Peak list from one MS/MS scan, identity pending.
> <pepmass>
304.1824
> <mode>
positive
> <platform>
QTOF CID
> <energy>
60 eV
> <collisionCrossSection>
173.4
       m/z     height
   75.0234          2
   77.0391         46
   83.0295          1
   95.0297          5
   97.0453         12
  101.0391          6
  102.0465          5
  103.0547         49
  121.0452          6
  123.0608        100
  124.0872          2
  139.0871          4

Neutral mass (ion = [M+H]+): 304.1824 - 1.0073 = 303.1751 Da.
16 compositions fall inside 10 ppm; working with C17H22FN3O (+1.4 ppm; RDBE 8).
Here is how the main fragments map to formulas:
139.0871 C7H11N2O+, loss of C10H12FN
123.0608 C8H8F+, loss of C9H15N3O
121.0452 C8H6F+, loss of C9H17N3O
103.0547 C8H7+, loss of C9H16FN3O
101.0391 C8H5+, loss of C9H18FN3O
97.0453 C6H6F+, loss of C11H17N3O
95.0297 C6H4F+, loss of C11H19N3O
77.0391 C6H5+, loss of C11H18FN3O; phenyl
Structural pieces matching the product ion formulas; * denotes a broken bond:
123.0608 *Cc1cc(F)ccc1C
121.0452 *Cc1cc(F)ccc1C
103.0547 *Cc1cc(*)ccc1C
101.0391 *Cc1cc(*)ccc1C
The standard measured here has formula C17H22FN3O and structure C1CCC(c2nnc(C)o2)C(C)N1Cc1cc(F)ccc1C.
